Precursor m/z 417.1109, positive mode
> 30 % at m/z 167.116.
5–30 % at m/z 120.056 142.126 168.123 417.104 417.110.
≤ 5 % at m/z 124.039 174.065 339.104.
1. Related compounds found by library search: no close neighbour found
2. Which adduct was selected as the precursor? [M+Na]+
3. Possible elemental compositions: C16H25ClFN2O4P (-2.0 ppm), C9H22ClF2N8O3P (+2.0 ppm), C18H23ClN4O2S (-3.4 ppm), C12H27FN2O7S2 (-6.8 ppm); 175 CHNOPSFCl formulas within 10 ppm
4. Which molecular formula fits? C18H23ClN4O2S
5. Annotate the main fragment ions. 174.065 C7H9N3NaO+, 168.123 C7H17N2NaO+, 167.116 C7H16N2NaO+, 124.039 C6H6NO2+
6. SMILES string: CN(C)CC1CN(C(=O)Nc2ncc(Cc3ccccc3Cl)s2)CCO1
7. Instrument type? Bruker timsTOF Pro 2
8. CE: stepped 20/40/60 eV
9. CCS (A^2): 201.8
